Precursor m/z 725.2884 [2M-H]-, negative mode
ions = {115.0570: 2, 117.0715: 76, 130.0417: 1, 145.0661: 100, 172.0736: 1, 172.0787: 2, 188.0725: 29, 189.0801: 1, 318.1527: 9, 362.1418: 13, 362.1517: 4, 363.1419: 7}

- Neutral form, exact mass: 363.1471
- What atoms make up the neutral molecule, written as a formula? C22H21NO4
- Structure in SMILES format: Cc1cc2cc(C(=O)N3CC(C(=O)O)C(c4ccccc4)C3)oc2cc1C
- Instrument: Bruker timsTOF Pro 2
- Energy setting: 60 eV
- CCS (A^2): 266.2
